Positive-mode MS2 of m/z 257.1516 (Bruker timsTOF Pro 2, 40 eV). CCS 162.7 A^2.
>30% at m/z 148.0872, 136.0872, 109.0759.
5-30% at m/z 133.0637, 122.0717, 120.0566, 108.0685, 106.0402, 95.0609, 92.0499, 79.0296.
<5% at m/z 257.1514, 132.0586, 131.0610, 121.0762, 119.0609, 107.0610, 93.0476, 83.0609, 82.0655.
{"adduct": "[M+H]+", "formula": "C13H16N6", "precursor_ion": "C13H17N6+", "smiles": "Cc1cc(N2CCN(c3cnccn3)CC2)ncn1"}
